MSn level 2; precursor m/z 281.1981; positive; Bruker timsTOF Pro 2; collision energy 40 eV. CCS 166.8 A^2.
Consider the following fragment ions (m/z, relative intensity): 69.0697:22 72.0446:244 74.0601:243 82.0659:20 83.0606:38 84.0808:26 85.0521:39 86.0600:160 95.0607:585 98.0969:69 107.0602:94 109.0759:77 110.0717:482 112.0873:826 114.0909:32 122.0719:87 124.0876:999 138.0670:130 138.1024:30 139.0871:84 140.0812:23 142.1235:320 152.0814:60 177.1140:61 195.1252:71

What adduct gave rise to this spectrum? [M+H]+
Predicted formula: C14H24N4O2
Which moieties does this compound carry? amide, tertiary amine, morpholine, pyrazole
Top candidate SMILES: CCC1(C)COCCN1CC(=O)Nc1c(C)n[nH]c1C
